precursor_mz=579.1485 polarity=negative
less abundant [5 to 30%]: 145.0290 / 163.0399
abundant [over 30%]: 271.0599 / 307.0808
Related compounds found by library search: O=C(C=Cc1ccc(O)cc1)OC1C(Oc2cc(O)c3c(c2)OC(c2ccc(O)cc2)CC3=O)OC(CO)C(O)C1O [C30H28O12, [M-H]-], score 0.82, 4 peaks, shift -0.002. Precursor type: [M-H]-. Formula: C30H28O12. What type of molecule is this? Flavonoids / Flavonoid glycosides. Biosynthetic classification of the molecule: Shikimates and Phenylpropanoids / Flavonoids / Flavanones. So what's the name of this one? 7-[3-O-(4-Hydroxycinnamoyl)-beta-D-glucopyranosyloxy]-4',5-dihydroxyflavanone. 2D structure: O=C(C=Cc1ccc(O)cc1)OC1C(O)C(CO)OC(Oc2cc(O)c3c(c2)OC(c2ccc(O)cc2)CC3=O)C1O. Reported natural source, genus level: Mabea. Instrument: Orbitrap ID-X. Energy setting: 20% (normalized).
